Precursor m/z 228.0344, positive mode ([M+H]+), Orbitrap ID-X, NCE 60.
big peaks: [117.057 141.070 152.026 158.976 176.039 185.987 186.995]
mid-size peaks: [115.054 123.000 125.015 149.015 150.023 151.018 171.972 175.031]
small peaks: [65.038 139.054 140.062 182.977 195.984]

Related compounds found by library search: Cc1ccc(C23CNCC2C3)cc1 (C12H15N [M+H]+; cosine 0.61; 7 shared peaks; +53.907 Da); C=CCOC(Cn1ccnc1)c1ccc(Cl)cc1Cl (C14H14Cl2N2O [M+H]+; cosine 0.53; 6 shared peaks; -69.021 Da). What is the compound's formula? C11H11Cl2N. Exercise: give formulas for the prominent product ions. 186.995 C8H7Cl2N+; 185.987 C8H6Cl2N+; 176.039 C11H9Cl+; 158.976 C7H5Cl2+; 152.026 C8H7ClN+; 151.018 C8H6ClN+; 141.070 C11H9+; 115.054 C9H7+. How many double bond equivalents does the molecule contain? 6. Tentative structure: Clc1ccc(C23CNCC2C3)cc1Cl. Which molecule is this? Amitifadine.
